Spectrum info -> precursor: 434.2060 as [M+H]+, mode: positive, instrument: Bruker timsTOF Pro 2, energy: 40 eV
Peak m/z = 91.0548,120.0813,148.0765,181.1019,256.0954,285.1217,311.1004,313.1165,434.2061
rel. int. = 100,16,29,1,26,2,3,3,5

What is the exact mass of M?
433.1977
Any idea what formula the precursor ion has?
C23H27F3N3O2+
Which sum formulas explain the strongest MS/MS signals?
313.1165 C15H16F3N2O2+; 256.0954 C13H13F3NO+; 120.0813 C8H10N+
Which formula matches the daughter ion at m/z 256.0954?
C13H13F3NO+
The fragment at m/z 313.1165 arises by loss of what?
C8H11N
Formula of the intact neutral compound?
C23H26F3N3O2
Number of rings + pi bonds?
11
What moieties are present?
amide; tertiary amine; benzene ring; pyrrolidine; trifluoromethyl
Structural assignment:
CNC(=O)c1ccc(CN(C)C(=O)C2CN(Cc3ccccc3)CC2C(F)(F)F)cc1
